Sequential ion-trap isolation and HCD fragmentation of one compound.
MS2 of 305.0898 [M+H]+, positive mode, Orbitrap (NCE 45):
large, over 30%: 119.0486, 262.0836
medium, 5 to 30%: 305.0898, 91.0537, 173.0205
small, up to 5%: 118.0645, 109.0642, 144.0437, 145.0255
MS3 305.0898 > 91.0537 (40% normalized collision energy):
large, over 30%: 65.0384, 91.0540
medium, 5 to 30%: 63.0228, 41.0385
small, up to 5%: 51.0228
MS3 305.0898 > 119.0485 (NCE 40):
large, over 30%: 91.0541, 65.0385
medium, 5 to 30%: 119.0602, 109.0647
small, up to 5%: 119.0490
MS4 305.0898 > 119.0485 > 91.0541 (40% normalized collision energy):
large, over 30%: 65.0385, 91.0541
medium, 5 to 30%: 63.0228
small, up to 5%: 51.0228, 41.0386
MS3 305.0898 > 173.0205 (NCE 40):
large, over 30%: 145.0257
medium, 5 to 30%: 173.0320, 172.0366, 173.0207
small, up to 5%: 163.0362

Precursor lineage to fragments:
C16H12F3N2O+ -(C9H5F3N2O)-> C7H7+
Predicted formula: C16H11F3N2O
Compound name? 2-(4-methylphenyl)-5-[4-(trifluoromethyl)phenyl]-1,3,4-oxadiazole
Give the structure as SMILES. Cc1ccc(-c2nnc(-c3ccc(C(F)(F)F)cc3)o2)cc1
